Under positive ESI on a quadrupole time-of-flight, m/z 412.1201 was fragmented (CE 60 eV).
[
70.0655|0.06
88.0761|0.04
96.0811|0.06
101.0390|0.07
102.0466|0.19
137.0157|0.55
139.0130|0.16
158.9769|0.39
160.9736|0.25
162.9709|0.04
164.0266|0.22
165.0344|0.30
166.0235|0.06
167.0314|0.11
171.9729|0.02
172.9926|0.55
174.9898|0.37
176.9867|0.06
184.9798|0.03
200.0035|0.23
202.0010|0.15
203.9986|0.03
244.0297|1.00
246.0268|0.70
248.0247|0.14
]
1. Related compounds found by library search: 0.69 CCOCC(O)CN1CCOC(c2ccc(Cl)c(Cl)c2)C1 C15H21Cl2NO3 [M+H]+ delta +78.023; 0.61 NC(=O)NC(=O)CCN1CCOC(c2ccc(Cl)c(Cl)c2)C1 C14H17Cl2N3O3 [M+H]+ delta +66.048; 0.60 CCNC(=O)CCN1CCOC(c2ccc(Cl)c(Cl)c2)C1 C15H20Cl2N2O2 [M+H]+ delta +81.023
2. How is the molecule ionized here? [M+H]+
3. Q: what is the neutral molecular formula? C19H23Cl2N3O3
4. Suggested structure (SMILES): O=C(NC1CCN(C2CC2)C1=O)C(c1cc(Cl)cc(Cl)c1)N1CCOCC1
5. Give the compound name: N-(1-cyclopropyl-2-oxopyrrolidin-3-yl)-2-(3,5-dichlorophenyl)-2-(morpholin-4-yl)acetamide
